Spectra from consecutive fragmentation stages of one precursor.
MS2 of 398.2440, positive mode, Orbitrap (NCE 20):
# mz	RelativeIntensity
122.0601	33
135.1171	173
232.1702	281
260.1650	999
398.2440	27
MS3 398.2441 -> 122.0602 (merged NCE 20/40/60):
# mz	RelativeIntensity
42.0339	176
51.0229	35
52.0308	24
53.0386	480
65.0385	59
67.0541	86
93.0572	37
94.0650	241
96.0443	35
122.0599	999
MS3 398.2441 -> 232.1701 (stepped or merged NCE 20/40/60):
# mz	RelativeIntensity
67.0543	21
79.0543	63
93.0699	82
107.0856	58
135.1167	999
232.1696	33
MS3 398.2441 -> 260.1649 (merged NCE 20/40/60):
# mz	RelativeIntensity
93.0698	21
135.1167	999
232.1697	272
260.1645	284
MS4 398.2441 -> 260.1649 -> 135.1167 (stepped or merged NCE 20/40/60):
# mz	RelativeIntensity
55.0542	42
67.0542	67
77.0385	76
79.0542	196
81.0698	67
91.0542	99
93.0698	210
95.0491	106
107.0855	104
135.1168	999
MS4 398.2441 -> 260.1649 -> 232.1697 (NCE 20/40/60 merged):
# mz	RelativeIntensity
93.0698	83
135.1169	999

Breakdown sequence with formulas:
C23H32N3O3+ -(C16H24N2O2)-> C7H8NO+
C23H32N3O3+ -(C8H10N2O2)-> C15H22NO+
C23H32N3O3+ -(C7H10N2O)-> C16H22NO2+ -(C6H7NO2)-> C10H15+
C23H32N3O3+ -(C7H10N2O)-> C16H22NO2+ -(CO)-> C15H22NO+
Adduct	[M+H]+
Formula	C23H31N3O3
Smiles	O=C(NCc1ccc(OC)nc1)C1CCCN1C(=O)C12CC3CC(CC(C3)C1)C2
